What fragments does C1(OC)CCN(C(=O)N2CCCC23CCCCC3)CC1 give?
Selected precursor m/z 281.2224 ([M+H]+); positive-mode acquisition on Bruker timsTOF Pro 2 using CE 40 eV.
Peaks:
m/z (Th): 79.0559,81.0711,84.0823,86.0614,93.0706,95.0862,100.0761,112.0770,116.1072,121.1020,122.0970,123.1173,138.1282,142.0867,148.1121,166.1234
rel. int.: 6,33,13,11,4,6,3,5,3,5,17,3,18,4,9,100
ion: C6H7+,C6H9+,C5H10N+,C4H8NO+,C7H9+,C7H11+,C5H10NO+,C6H10NO+,C6H14NO+,C9H13+,C8H12N+,C9H15+,C9H16N+,C7H12NO2+,C10H14N+,C10H16NO+
CCS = 165.7
